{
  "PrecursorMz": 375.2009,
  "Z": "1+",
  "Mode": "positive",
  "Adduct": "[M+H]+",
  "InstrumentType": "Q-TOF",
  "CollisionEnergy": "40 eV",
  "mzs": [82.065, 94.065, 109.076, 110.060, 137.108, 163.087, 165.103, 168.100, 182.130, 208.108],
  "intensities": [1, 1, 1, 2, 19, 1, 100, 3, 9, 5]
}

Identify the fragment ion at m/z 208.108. C10H14N3O2+
Formula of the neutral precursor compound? C17H25F3N4O2
rdbe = 6
Structural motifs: urea; trifluoromethyl
Candidate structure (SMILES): CCc1n[nH]c(=O)c(CNC(=O)NC2CCC(C(F)(F)F)CC2)c1CC
